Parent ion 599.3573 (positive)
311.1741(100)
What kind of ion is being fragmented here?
[2M+Na]+
Anyone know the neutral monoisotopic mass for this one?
288.1838
Chemical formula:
C17H24N2O2
Instrument:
Bruker timsTOF Pro 2
Which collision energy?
40 eV
Collision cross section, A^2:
237.5
